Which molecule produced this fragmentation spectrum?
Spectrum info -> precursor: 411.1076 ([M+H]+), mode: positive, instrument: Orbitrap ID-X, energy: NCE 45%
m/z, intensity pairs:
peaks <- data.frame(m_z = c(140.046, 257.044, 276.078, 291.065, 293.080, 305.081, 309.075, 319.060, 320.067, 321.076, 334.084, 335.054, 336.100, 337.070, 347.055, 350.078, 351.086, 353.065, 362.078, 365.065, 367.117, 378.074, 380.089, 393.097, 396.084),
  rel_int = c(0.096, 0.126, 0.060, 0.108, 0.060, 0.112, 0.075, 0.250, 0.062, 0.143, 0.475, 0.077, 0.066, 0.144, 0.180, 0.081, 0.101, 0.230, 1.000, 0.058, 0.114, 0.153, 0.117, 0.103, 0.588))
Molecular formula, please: C22H18O8. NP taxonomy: Shikimates and Phenylpropanoids / Lignans. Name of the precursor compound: Dehydropodophyllotoxin. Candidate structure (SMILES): COc1cc(-c2c3c(c(O)c4cc5c(cc24)OCO5)COC3=O)cc(OC)c1OC.
